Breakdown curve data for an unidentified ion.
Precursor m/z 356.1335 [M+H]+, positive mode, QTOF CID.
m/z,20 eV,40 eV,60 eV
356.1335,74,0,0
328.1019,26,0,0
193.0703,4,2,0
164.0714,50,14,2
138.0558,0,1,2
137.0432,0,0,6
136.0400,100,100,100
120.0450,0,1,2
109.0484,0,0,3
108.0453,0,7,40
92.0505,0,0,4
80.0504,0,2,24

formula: C15H16F3N5O2
smiles: CCOc1nc(C)ccc1C(=O)N1CCn2c(nnc2C(F)(F)F)C1
